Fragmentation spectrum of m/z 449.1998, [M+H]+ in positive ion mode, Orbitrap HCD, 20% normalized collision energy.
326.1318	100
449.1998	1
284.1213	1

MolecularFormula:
C25H28N4O2S
Product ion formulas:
326.1318 C18H20N3OS+
Precursor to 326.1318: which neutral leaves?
C7H9NO
Any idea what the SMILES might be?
COc1ccccc1NC(=O)CSc1nccnc1N1CCC(Cc2ccccc2)CC1
